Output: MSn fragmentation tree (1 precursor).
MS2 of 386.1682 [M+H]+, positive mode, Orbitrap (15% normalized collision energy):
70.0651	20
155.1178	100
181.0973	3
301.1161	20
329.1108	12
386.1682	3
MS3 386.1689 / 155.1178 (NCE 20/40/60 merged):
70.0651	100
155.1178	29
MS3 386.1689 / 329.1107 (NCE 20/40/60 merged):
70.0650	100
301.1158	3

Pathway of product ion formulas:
C18H23F3N3O3+, minus C10H8F3NO2 gives C8H15N2O+
C18H23F3N3O3+, minus C3H7N gives C15H16F3N2O3+
So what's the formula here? C18H22F3N3O3
Structure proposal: C(=O)(NCCc1ccc(OC(F)(F)F)cc1)N1CCCC1C(=O)NC1CC1
